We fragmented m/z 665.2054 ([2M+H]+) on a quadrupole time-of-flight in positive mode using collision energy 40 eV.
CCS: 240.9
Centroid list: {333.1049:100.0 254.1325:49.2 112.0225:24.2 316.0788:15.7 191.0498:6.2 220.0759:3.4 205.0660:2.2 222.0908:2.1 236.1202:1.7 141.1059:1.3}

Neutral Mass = 332.0977
Precursor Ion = C24H41N8O6S4+
Fragments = 333.1049 C12H21N4O3S2+; 254.1325 C12H20N3OS+; 112.0225 C5H6NS+
Formula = C12H20N4O3S2
Rdbe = 5
Groups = amide, sulfonamide, piperidine, thiazole
Smiles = Cc1ncsc1CN(C)C(=O)C1CCN(S(N)(=O)=O)CC1
